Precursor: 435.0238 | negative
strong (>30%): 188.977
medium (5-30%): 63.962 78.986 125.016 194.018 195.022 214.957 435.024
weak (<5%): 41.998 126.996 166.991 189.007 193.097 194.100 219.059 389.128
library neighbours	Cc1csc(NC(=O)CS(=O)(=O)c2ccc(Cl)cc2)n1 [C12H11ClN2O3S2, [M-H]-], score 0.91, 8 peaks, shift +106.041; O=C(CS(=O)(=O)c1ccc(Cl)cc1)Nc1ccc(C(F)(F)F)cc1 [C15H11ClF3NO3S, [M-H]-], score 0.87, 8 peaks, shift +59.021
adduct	[M-H]-
formula	C19H17ClN2O4S2
fragments	214.957 C8H4ClO3S-, 78.986 CH3O2S-, 63.962 O2S-, 41.998 CNO-
smiles	CCOc1ccc(-c2csc(NC(=O)CS(=O)(=O)c3ccc(Cl)cc3)n2)cc1
instrument	Orbitrap ID-X
collision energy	merged NCE 20/30/60
